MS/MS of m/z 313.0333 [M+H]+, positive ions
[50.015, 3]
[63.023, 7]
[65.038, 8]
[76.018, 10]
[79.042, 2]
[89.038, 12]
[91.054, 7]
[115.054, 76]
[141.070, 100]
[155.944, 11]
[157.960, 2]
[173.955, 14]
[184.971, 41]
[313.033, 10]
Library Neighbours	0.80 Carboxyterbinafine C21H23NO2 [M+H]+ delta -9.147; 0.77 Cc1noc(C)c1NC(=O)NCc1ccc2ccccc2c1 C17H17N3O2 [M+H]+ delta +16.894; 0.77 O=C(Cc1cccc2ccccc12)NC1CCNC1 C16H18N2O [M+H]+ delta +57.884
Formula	C16H13BrN2
Precursor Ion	C16H14BrN2+
Diagnostic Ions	91.054 = benzyl/tropylium
Smiles	c12ccccc1c(CNc1ccc(Br)cn1)ccc2
Instrument	Orbitrap ID-X, MSn scans merged into one pseudo-MS2
Collision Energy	NCE 20/30/40/60 merged
